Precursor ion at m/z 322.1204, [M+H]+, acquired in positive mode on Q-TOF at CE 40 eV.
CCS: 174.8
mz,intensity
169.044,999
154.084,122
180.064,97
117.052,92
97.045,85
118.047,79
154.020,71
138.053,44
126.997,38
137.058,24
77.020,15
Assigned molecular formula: C13H18F3N3OS
Which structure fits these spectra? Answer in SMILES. CC(C)c1cnc(NC(=O)N2CCC(C(F)(F)F)CC2)s1
Known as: N-[5-(propan-2-yl)-1,3-thiazol-2-yl]-4-(trifluoromethyl)piperidine-1-carboxamide
